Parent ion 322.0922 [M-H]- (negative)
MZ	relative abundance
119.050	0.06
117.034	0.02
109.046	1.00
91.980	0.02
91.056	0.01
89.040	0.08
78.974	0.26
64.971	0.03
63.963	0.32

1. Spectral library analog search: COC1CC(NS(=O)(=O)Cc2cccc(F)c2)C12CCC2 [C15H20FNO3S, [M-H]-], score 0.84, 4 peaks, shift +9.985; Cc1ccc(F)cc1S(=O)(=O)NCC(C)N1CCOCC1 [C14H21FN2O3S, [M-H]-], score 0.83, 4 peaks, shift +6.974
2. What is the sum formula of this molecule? C16H18FNO3S
3. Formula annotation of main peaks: 119.050 C8H7O-; 109.046 C7H6F-; 89.040 C7H5-; 78.974 HNO2S-; 63.963 O2S-
4. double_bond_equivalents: 8
5. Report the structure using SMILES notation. O=S(=O)(Cc1cccc(F)c1)NCC(O)Cc1ccccc1
6. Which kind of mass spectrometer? Bruker timsTOF Pro 2
7. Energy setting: 60 eV
8. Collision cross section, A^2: 175.2
